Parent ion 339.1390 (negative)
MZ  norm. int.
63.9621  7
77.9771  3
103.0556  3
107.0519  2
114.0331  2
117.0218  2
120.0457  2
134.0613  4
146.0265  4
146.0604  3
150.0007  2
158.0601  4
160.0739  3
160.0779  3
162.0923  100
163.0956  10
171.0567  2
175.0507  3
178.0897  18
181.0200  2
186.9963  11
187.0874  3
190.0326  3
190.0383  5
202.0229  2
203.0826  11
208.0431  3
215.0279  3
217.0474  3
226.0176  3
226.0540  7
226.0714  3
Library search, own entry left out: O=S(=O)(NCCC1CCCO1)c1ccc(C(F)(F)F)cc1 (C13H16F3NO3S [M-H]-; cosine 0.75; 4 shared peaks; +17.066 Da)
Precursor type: [M-H]-
Exact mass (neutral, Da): 340.1457
Molecular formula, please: C16H24N2O4S
Fragmentation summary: 226.0540 C10H12NO3S-; 162.0923 C10H12NO-; 160.0779 C10H10NO-; 146.0265 C5H8NO2S-; 134.0613 C8H8NO-; 77.9771 CH2O2S-; 63.9621 O2S-
Annotated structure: CCN(C)C(=O)c1cccc(S(=O)(=O)NC2CCC2COC)c1
Instrument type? Bruker timsTOF Pro 2
Which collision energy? 60 eV
CCS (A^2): 183.0
